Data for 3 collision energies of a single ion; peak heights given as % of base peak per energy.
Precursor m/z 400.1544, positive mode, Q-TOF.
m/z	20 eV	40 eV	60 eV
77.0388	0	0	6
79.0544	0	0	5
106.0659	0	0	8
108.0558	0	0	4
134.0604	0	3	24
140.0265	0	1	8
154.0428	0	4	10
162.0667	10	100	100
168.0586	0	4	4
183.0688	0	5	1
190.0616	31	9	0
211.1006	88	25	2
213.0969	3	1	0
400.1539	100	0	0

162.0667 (C8H8N3O+) becomes the base peak at high energy, while 400.1539 (C20H23ClN5O2+) holds that role at low energy.
1. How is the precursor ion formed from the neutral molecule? [M+H]+
2. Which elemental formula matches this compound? C20H22ClN5O2
3. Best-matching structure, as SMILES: Cc1[nH]c2ccnn2c(=O)c1CC(=O)N1CCCN(c2ccccc2Cl)CC1
4. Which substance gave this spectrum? 6-{2-[4-(2-chlorophenyl)-1,4-diazepan-1-yl]-2-oxoethyl}-5-methyl-4H,7H-pyrazolo[1,5-a]pyrimidin-7-one
